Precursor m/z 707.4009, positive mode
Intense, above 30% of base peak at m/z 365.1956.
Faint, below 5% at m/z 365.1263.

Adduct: [2M+Na]+
Formula: C19H26N4O2
Fragments: 365.1956 C19H26N4NaO2+
Instrument: Bruker timsTOF Pro 2
Collision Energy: 60 eV
Ccs: 260.6
